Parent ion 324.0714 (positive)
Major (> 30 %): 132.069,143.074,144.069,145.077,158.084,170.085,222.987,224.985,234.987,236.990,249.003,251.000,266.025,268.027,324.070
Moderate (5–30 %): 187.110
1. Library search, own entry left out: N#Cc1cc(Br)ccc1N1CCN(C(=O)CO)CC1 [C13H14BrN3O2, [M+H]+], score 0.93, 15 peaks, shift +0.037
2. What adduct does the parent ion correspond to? [M+H]+
3. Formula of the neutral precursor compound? C14H18BrN3O
4. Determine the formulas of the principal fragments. 249.003 C11H10BrN2+; 222.987 C9H8BrN2+; 158.084 C10H10N2+; 144.069 C9H8N2+; 143.074 C10H9N+
5. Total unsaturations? 7
6. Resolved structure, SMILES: CC(CO)N1CCN(c2ccc(Br)cc2C#N)CC1
7. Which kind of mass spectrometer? Bruker timsTOF Pro 2
8. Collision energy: 40 eV
9. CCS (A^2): 169.0
